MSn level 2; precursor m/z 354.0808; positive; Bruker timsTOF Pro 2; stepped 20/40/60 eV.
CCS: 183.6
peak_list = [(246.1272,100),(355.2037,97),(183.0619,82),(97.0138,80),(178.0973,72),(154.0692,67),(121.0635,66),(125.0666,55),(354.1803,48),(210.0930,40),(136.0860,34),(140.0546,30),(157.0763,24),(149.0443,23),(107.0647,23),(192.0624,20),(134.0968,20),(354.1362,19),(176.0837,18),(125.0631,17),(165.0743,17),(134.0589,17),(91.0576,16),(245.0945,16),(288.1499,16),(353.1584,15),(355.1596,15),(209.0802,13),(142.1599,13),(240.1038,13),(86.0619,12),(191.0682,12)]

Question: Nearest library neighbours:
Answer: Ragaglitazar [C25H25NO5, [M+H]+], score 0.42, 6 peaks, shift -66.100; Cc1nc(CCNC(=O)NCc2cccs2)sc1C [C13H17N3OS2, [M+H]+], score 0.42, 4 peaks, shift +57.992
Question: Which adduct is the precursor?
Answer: [M+H]+
Question: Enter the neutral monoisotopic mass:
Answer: 353.0733
Question: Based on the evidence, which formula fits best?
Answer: C16H16FNO5S
Question: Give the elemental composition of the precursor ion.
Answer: C16H17FNO5S+
Question: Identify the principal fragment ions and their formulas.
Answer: 121.0635 C8H9O+
Question: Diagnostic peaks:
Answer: 121.0635 = methoxybenzyl
Question: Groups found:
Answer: carboxylic acid; methoxy; aniline nitrogen; sulfonamide; benzene ring; aryl fluoride
Question: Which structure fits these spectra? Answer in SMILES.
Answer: c1(F)ccc(C)cc1NS(=O)(=O)c1cc(CC(=O)O)ccc1OC
